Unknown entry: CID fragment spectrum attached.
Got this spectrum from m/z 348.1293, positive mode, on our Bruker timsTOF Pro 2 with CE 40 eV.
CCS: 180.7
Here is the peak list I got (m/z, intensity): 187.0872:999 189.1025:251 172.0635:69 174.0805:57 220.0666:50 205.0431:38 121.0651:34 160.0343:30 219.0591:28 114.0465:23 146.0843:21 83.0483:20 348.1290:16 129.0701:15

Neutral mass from [M+H]+: 348.1293 - 1.0073 = 347.1220 Da.
Within 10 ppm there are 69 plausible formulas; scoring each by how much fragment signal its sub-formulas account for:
C16H18FN5OS +1.2 ppm, 100%
C15H17N5O5 -2.7 ppm, 100%
C19H17N5S +4.5 ppm, 100%
C16H21N5S2 -5.2 ppm, 100%
No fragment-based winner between C16H18FN5OS and C15H17N5O5; C16H18FN5OS is assigned (+1.2 ppm, RDBE 10).
Fragment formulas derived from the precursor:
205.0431 C10H9N2OS+, loss of C6H10FN3
189.1025 C11H13N2O+, loss of C5H6FN3S
187.0872 C11H11N2O+, loss of C5H8FN3S
160.0343 C5H7FN3S+, loss of C11H12N2O
121.0651 C8H9O+, loss of C8H10FN5S
Matched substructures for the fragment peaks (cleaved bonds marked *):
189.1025 *c1nccn1-c1ccc(OC)cc1C
187.0872 *c1nccn1-c1ccc(OC)cc1C
160.0343 *SCc1ncnn1CCF
121.0651 *c1ccc(OC)cc1C
Output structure COc1ccc(-n2ccnc2SCc2ncnn2CCF)c(C)c1, formula C16H18FN5OS.
